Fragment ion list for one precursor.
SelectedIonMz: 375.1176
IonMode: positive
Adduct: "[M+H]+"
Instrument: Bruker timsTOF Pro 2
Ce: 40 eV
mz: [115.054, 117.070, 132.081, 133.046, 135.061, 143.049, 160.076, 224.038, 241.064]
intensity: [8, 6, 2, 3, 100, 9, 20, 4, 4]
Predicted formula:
C19H19FN2O3S
Notes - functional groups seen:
amide, sulfonamide, benzene ring, aryl fluoride
Q: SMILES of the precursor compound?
NS(=O)(=O)c1cc(C(=O)NC2CCc3cc(F)ccc32)cc2c1CCC2
